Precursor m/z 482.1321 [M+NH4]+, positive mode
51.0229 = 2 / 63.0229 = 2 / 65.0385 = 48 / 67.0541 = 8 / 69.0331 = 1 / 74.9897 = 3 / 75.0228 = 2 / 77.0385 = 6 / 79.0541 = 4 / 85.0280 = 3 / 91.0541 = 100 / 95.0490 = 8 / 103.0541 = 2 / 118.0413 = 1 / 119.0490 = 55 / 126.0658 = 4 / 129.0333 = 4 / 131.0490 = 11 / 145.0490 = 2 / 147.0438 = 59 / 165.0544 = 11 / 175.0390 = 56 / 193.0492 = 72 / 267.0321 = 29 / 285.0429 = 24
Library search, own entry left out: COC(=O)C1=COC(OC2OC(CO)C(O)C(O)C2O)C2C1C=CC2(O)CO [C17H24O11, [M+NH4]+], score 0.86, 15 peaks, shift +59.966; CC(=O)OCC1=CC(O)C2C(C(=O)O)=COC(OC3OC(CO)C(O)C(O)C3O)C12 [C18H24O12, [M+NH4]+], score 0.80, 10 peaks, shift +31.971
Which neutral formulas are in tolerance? C18H24O12S (-1.2 ppm), C12H26Cl2F4N6S2 (+2.0 ppm), C15H21F4N2O8P (+2.4 ppm), C18H28Cl2F2O5S (-4.3 ppm); 205 CHNOPSFCl formulas within 5 ppm
Which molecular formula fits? C18H24O12S
Precursor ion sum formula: C18H28NO12S+
Assign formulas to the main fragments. 193.0492 C10H9O4+, 175.0390 C10H7O3+, 147.0438 C9H7O2+
Ontology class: Prenol lipids
What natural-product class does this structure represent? Terpenoids > Monoterpenoids > Iridoids monoterpenoids
Identify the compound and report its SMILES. CSC(=O)OCC1=CC(O)C2C(C(=O)O)=COC(OC3OC(CO)C(O)C(O)C3O)C12
Identify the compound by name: paederosidic acid
MS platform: Orbitrap ID-X, MSn scans merged into one pseudo-MS2
CE: merged NCE 15/20/40/60
